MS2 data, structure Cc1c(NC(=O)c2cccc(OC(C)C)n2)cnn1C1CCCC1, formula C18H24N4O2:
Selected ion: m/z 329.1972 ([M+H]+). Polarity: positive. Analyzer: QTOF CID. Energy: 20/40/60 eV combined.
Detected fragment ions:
+++, over 30%: 329.1982 [C18H25N4O2+], 201.0778 [C10H9N4O+], 94.0295 [C5H4NO+], 219.0883 [C10H11N4O2+], 261.1352 [C13H17N4O2+], 122.0242 [C6H4NO2+]
++, 5 to 30%: 287.1511 [C15H19N4O2+], 108.0562 [C5H6N3+]
+, up to 5%: 66.0347 [C4H4N+], 112.0401, 96.0452 [C5H6NO+]
